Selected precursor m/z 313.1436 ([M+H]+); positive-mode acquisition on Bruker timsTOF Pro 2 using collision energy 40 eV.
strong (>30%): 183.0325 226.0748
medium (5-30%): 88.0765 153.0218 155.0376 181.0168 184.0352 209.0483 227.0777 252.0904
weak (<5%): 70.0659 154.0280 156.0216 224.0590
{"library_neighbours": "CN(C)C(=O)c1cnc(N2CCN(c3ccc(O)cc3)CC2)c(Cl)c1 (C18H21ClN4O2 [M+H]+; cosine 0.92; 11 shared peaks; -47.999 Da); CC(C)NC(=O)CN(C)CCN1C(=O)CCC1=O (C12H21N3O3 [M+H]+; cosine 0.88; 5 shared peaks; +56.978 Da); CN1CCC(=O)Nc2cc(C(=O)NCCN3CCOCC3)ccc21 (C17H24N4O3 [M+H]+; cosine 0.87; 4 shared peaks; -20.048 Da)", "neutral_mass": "312.1353", "candidate_formulas": "C14H23F3O2S (-2.4 ppm), C14H21ClN4O2 (+3.3 ppm), C20H21FS (+4.9 ppm), C14H26F2OS2 (-9.6 ppm); 40 CHNOPSFCl formulas within 10 ppm", "formula": "C14H21ClN4O2", "fragments": "226.0748 C10H13ClN3O+, 183.0325 C8H8ClN2O+, 88.0765 C4H10NO+", "groups": "amide; alcohol; tertiary amine; pyridine; piperazine; aryl chloride", "smiles": "CN(C)C(=O)c1cnc(N2CCN(CCO)CC2)c(Cl)c1"}
